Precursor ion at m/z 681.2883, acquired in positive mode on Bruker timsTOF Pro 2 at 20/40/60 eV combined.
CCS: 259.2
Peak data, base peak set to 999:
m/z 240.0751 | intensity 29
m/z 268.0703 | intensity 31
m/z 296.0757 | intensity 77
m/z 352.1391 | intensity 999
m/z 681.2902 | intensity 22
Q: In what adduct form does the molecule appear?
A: [2M+Na]+
Q: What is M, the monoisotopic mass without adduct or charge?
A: 329.1488
Q: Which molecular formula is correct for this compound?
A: C16H19N5O3
Q: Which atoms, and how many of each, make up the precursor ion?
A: C32H38N10NaO6+
Q: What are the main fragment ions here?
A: 352.1391 C16H19N5NaO3+; 296.0757 C12H11N5NaO3+
Q: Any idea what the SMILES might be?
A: COc1ccc(-c2noc(-c3cn(C(C)(C)C)nn3)n2)c(OC)c1
